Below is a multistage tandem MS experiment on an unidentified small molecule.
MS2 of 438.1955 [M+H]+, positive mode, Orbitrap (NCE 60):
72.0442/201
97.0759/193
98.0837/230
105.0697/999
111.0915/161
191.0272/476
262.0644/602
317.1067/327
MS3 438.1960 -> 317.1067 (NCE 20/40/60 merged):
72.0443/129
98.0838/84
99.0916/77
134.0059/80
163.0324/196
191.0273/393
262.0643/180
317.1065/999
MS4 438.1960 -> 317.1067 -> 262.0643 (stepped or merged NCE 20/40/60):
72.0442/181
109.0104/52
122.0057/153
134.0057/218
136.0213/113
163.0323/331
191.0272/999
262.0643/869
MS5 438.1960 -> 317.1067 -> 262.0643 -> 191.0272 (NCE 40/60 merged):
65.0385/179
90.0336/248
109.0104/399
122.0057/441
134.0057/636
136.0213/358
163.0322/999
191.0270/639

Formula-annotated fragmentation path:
C23H28N5O2S+ -(C8H11N)-> C15H17N4O2S+ -(C3H5N)-> C12H12N3O2S+ -(C3H5NO)-> C9H7N2OS+
1. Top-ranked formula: C23H27N5O2S
2. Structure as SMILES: C1CN(C(=O)c2cc(-c3cccs3)n(CC(=O)NC(C)c3ccccc3)n2)CCN1C
